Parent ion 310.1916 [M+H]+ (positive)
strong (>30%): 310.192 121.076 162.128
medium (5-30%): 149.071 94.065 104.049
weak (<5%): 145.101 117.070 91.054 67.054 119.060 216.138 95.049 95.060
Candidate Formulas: C11H25ClFN7 (-0.2 ppm), C19H23N3O (+0.7 ppm), C17H28NO2P (-4.7 ppm); 7 CHNOPSFCl formulas within 5 ppm
Formula: C19H23N3O
Precursor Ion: C19H24N3O+
Diagnostic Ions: 91.054 = benzyl/tropylium
Groups: amide, benzene ring, pyrrolidine, imidazole
Smiles: O=C(C1CCc2nc[nH]c2C1)N1CCC(Cc2ccccc2)C1
Instrument: Orbitrap ID-X
Collision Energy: NCE 20/45/60 merged
